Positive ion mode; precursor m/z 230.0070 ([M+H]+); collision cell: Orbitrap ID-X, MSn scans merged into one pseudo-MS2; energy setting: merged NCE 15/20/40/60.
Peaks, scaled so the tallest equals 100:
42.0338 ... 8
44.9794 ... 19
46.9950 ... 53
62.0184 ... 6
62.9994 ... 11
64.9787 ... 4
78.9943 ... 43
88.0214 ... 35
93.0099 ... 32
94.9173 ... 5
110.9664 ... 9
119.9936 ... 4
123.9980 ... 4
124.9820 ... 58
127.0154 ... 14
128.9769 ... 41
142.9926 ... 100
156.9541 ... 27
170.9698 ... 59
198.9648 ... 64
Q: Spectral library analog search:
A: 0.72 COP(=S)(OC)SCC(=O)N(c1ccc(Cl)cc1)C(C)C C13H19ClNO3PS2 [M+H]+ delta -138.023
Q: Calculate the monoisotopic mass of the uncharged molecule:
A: 228.9996
Q: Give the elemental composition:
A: C5H12NO3PS2
Q: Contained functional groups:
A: amide
Q: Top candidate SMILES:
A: CNC(=O)CSP(=S)(OC)OC
Q: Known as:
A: dimethoate
